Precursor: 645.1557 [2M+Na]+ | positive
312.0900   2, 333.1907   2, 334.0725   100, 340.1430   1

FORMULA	C14H17NO5S
FRAGMENTS	334.0725 C14H17NNaO5S+
INSTRUMENT	Bruker timsTOF Pro 2
COLLISION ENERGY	20 eV
CCS	278.8
